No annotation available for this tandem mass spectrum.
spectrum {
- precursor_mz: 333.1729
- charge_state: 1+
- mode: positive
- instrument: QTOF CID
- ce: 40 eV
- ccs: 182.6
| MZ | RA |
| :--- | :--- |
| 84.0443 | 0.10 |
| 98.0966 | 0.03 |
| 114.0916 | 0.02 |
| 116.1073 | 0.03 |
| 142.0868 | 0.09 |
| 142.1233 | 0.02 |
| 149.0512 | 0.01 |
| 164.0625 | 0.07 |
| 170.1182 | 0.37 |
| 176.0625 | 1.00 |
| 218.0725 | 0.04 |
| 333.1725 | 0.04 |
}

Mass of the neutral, [M+H]+ basis: 333.1729 - 1.0073 = 332.1656 Da
Formula: C17H21FN4O2, +2.3 ppm, RDBE 9 (one of 42 candidates at 10 ppm).
So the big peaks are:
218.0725 C11H9FN3O+, loss of C6H13NO
176.0625 C9H7FN3+, loss of C8H15NO2
170.1182 C9H16NO2+, loss of C8H6FN3
164.0625 C8H7FN3+, loss of C9H15NO2
142.0868 C7H12NO2+, loss of C10H10FN3
84.0443 C4H6NO+, loss of C13H16FN3O
Suggested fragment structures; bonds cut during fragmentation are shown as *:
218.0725 *C(=O)CCNc1ncnc2cccc(F)c12
176.0625 *CNc1ncnc2cccc(F)c12
170.1182 *CCC(=O)N1CC(C)OC(C)C1
164.0625 *Nc1ncnc2cccc(F)c12
It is 1-(2,6-dimethylmorpholin-4-yl)-3-[(5-fluoroquinazolin-4-yl)amino]propan-1-one, C17H21FN4O2; SMILES string CC1CN(C(=O)CCNc2ncnc3cccc(F)c23)CC(C)O1.
